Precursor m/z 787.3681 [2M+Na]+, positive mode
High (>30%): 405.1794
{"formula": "C22H26N2O4", "instrument": "Bruker timsTOF Pro 2", "collision_energy": "40 eV", "ccs": "280.4"}
